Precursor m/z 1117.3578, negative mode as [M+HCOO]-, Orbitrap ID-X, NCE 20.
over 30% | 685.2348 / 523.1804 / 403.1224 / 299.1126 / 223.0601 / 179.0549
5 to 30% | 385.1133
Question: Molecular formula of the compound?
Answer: C48H64O27
Question: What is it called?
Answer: GI-3
Question: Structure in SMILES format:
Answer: CC=C1C(OC2OC(CO)C(O)C(O)C2O)OC=C(C(=O)OC)C1CC(=O)OCC1OC(OCCc2ccc(OC(=O)CC3C(C(=O)OC)=COC(OC4OC(CO)C(O)C(O)C4O)C3=CC)cc2)C(O)C(O)C1O
Question: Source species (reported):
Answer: Ligustrum lucidum, Fraxinus excelsior and 1 more
